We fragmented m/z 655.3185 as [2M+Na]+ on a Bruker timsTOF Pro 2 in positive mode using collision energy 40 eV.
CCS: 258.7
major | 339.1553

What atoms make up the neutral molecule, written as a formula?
C15H20N6O2
